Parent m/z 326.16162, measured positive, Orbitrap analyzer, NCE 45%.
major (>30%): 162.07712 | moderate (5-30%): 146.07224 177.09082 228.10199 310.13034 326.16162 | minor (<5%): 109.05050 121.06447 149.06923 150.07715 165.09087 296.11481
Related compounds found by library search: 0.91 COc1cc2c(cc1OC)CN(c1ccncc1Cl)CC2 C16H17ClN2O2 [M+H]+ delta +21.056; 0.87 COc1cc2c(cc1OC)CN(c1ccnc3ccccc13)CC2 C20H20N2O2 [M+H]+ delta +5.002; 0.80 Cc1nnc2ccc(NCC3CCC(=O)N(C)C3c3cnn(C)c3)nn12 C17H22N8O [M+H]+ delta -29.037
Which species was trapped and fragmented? [M+H]+
Exact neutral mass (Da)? 325.1539
Possible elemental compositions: C17H19N5O2 (+1.4 ppm), C11H25Cl2N7 (-1.6 ppm), C14H20FN5O3 (-2.1 ppm), C16H24ClN3O2 (-4.2 ppm); 15 CHNOPSFCl formulas within 5 ppm
Give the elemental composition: C17H19N5O2
Annotated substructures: methoxy; benzene ring; pyrimidine
Deduced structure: COc1cc2c(cc1OC)CN(c1cc(C)nc3ncnn13)CC2
